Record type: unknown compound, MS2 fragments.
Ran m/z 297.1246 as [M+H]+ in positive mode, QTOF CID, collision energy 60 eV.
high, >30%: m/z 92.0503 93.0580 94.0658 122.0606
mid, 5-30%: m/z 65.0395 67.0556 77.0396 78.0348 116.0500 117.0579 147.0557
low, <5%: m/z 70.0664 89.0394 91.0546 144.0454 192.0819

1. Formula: C17H16N2O3
2. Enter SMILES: COC(=O)c1ccc2c(c1)CN(C(=O)c1ccc(C)nc1)C2
